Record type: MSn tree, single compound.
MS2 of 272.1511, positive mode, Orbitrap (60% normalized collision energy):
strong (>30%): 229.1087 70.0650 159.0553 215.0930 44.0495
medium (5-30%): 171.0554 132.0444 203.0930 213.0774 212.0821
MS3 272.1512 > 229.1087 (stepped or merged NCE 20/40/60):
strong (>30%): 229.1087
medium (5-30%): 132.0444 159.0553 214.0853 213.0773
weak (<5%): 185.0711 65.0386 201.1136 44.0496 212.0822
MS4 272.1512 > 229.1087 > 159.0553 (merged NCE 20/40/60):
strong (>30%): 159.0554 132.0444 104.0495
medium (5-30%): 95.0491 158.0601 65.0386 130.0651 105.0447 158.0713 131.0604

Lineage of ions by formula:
C14H18N5O+ -(C2H5N)-> C12H13N4O+
Adduct: [M+H]+
Formula: C14H17N5O
Smiles: Nc1nnc(-c2ccccc2O)cc1N1CCNCC1
Name: SMARCA-BD ligand 1 for Protac
